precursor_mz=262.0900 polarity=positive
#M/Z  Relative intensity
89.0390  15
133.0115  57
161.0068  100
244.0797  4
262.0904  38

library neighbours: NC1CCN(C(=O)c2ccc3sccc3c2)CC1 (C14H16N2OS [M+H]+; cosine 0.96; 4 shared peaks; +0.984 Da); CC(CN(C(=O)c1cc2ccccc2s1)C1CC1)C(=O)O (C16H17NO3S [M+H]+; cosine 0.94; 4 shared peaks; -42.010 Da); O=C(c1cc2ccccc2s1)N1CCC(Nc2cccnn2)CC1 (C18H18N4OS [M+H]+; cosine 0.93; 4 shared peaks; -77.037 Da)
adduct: [M+H]+
neutral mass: 261.0823
formula: C14H15NO2S
fragments: 244.0797 C14H14NOS+, 161.0068 C9H5OS+, 133.0115 C8H5S+
smiles: c1cc(C(=O)N2CCC(O)CC2)cc2ccsc12
instrument: Bruker timsTOF Pro 2
collision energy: stepped 20/40/60 eV
ccs: 159.7
